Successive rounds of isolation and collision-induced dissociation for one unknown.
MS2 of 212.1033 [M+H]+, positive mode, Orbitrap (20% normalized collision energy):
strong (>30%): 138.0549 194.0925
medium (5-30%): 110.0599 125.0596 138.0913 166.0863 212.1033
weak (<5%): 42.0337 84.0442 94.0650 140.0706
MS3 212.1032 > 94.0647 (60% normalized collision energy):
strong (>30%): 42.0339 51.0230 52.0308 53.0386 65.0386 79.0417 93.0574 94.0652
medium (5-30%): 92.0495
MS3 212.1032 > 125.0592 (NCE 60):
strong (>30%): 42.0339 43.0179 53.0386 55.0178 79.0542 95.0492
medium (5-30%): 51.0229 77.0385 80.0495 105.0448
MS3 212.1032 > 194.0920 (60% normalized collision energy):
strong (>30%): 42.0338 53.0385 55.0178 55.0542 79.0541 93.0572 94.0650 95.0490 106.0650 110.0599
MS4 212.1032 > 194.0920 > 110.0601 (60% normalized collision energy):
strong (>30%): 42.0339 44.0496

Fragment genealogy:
C9H14N3O3+ -(H2O)-> C9H12N3O2+
1. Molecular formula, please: C9H13N3O3
2. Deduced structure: Cn1cc(C2OCCCC2C(=O)O)nn1
